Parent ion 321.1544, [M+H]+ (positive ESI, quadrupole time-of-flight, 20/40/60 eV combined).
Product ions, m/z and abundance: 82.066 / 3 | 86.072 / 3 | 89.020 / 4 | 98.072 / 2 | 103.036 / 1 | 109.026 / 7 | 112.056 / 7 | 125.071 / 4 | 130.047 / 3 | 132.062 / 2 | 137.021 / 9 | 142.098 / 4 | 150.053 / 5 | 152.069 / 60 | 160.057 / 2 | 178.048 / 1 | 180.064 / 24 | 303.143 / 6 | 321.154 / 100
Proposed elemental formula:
C13H19F3N4O2
Annotation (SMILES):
CCc1nc(CCNC(=O)C2CN(C)CC2C(F)(F)F)no1
